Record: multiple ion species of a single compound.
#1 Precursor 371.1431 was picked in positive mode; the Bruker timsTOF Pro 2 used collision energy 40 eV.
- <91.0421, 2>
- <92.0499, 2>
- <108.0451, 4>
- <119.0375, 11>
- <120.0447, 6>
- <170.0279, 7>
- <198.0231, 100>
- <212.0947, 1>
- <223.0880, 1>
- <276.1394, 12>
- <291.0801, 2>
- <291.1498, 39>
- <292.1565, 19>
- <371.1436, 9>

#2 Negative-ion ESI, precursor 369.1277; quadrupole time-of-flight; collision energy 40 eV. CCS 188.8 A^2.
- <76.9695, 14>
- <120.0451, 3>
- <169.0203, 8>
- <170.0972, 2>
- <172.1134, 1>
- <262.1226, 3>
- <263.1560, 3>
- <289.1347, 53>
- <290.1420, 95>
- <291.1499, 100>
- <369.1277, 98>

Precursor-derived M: 370.1358 from 371.1431 as [M+H]+, 370.1350 from 369.1277 as [M-H]-.
1. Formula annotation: C20H22N2O3S
2. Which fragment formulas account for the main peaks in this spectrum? from the [M-H]- precursor, 291.1499 C19H19N2O-; 290.1420 C19H18N2O-; 289.1347 C19H17N2O-; 169.0203 C7H7NO2S-; 76.9695 CHO2S-
3. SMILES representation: c1ccc2c(c1)C1(CCCC1)CN2C(=O)c1cccc(NS(C)(=O)=O)c1
